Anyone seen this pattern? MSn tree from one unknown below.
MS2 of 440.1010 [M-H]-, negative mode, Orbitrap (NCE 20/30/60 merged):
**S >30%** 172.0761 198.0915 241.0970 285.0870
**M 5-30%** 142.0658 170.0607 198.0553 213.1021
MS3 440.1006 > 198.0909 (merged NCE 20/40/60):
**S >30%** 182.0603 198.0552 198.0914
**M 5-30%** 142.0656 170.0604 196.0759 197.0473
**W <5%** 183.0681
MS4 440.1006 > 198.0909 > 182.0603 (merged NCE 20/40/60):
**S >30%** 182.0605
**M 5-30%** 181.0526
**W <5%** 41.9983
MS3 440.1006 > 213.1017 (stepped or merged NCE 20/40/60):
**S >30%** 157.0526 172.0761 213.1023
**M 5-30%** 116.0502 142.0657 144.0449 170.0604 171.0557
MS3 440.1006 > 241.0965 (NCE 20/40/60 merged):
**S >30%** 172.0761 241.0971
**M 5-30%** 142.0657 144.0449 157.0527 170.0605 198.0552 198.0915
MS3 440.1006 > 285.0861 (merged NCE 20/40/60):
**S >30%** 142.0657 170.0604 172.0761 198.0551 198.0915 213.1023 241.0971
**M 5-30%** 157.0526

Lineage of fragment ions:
C22H19ClN3O5- -(C7H6ClNO)-> C15H13N2O4-
Formula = C22H20ClN3O5
Smiles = CC(NC(=O)C(Cc1cc(=O)[nH]c2ccccc12)NC(=O)c1ccc(Cl)cc1)C(=O)O
